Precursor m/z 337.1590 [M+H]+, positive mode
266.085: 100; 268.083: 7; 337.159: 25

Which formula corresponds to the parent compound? C17H24N2O3S. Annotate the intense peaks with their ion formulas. 266.085 C13H16NO3S+. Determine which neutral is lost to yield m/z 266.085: C4H9N. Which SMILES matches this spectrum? O=S(C)(=O)c1cccc(C(=O)N(CCN(C)C2CC2)C2CC2)c1. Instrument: Bruker timsTOF Pro 2. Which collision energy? 20 eV. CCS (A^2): 182.6.
